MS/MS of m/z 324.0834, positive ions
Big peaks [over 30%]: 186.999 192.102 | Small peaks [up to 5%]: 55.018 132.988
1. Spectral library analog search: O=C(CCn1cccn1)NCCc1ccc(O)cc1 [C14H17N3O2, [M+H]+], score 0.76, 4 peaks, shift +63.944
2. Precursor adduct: [M+H]+
3. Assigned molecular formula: C14H17N3O2S2
4. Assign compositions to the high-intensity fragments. 192.102 C11H14NO2+, 186.999 C6H7N2OS2+, 55.018 C3H3O+
5. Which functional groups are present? amide; thioether; benzene ring
6. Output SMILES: c1(OCC)ccc(NC(=O)CCSc2nnc(C)s2)cc1
7. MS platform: Orbitrap ID-X
8. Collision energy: NCE 20%
